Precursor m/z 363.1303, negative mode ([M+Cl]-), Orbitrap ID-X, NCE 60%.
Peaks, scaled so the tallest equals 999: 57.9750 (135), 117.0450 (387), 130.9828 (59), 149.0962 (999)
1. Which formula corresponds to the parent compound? C19H24N2OS
2. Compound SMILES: N(C(=S)NCCOc1ccc(C(C)(C)C)cc1)c1ccccc1
3. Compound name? 1-[2-(4-tert-butylphenoxy)ethyl]-3-phenylthiourea
